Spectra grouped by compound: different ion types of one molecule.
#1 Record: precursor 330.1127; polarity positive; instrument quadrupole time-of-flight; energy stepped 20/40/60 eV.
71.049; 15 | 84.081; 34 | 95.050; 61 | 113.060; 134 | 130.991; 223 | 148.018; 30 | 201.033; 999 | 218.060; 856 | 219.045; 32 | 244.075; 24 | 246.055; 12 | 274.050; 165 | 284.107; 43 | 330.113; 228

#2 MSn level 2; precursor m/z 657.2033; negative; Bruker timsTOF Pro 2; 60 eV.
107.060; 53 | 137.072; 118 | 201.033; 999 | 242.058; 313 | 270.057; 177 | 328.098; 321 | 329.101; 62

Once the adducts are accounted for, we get 329.1054 from 330.1127 as [M+H]+; 329.1053 from 657.2033 as [2M-H]-.
1. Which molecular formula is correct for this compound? C13H19N3O5S
2. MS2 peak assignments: from the [M+H]+ precursor, 274.050 C9H12N3O5S+, 218.060 C7H12N3O3S+, 201.033 C7H9N2O3S+, 130.991 C3H3N2O2S+, 113.060 C6H9O2+
3. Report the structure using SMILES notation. C=C(C)CC(NS(=O)(=O)c1cnn(C2CCOC2)c1)C(=O)O
4. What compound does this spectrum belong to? 4-methyl-2-[1-(oxolan-3-yl)-1H-pyrazole-4-sulfonamido]pent-4-enoic acid
